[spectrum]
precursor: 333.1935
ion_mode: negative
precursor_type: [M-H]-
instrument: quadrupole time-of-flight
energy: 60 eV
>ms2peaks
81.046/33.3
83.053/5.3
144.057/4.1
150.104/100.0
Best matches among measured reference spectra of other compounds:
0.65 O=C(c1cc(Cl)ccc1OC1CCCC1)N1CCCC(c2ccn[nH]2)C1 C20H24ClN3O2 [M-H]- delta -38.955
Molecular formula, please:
C17H26N4O3
Neutral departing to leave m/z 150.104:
C9H13NO3
Deduced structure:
CC(OC1CCCC1)C(=O)N1CCCC(c2cc(C(N)=O)[nH]n2)C1
